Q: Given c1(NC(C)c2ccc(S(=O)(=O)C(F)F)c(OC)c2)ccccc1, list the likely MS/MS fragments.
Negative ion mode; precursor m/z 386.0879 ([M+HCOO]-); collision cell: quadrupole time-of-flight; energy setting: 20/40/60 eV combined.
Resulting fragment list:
114.966 : 31
119.049 : 33
120.057 : 22
212.039 : 42 C9H10NO3S-
212.108 : 55 C14H14NO-
276.070 : 142 C14H14NO3S-
289.078 : 172 C15H15NO3S-
326.066 : 61 C15H14F2NO3S-
340.082 : 1000 C16H16F2NO3S-
